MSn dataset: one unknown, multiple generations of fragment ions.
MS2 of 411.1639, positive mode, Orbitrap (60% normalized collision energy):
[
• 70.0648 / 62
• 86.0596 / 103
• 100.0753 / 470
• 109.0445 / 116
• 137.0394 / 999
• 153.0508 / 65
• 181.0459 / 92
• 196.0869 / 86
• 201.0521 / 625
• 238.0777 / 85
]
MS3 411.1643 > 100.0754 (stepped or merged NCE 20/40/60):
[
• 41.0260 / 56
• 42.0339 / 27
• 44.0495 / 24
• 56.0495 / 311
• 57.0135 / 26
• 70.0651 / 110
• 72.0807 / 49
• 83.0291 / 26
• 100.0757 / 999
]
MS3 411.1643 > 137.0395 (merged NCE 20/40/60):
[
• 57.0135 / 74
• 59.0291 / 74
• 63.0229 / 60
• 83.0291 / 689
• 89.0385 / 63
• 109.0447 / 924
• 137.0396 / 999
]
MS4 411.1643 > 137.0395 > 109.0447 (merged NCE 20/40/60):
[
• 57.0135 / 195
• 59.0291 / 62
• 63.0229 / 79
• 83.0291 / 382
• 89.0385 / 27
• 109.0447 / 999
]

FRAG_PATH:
C19H22F3N4O3+ -(C14H12F3N3O2)-> C5H10NO+
adduct: [M+H]+
formula: C19H21F3N4O3
smiles: O=C(Nc1ccn(CC(=O)N2CCOCC2)n1)c1ccccc1CCC(F)(F)F
